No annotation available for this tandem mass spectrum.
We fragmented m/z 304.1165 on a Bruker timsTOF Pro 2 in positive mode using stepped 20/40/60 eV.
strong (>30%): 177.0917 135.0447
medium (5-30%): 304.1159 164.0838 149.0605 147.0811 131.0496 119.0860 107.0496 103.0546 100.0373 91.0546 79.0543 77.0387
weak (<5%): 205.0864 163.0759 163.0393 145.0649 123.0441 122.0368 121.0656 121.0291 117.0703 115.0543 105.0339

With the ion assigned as [M+H]+, the free molecule has mass 304.1165 - 1.0073 = 303.1092.
Formula: C14H16F3NO3, +3.3 ppm, RDBE 6 (one of 42 candidates at 10 ppm).
Going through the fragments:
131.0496 C9H7O+, loss of C5H10F3NO2
119.0860 C9H11+, loss of C5H6F3NO3
117.0703 C9H9+, loss of C5H8F3NO3
107.0496 C7H7O+, loss of C7H10F3NO2
103.0546 C8H7+, loss of C6H10F3NO3
100.0373 C2H5F3N+, loss of C12H12O3
91.0546 C7H7+, loss of C7H10F3NO3; benzyl/tropylium
79.0543 C6H7+, loss of C8H10F3NO3
77.0387 C6H5+, loss of C8H12F3NO3; phenyl
Possible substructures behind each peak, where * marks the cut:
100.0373 *NCC(F)(F)F
Final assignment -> 2-[(2,2-dimethyl-2,3-dihydro-1-benzofuran-7-yl)oxy]-N-(2,2,2-trifluoroethyl)acetamide, C14H16F3NO3, c1(OCC(=O)NCC(F)(F)F)cccc2c1OC(C)(C)C2
